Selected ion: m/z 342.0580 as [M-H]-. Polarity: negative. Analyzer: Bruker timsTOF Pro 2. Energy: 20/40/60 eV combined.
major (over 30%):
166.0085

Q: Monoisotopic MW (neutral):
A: 343.0652
Q: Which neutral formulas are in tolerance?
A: C14H10FN7OS (+0.3 ppm), C21H10FNO3 (+2.3 ppm), C15H11FN5O2P (+5.4 ppm), C19H10ClN5 (+8.2 ppm); 97 CHNOPSFCl formulas within 10 ppm
Q: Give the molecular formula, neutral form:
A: C14H10FN7OS
Q: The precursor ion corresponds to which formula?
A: C14H9FN7OS-
Q: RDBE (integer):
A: 13
Q: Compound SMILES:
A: O=C(NCc1nc2cc(F)ccc2[nH]1)c1sccc1-n1cnnn1
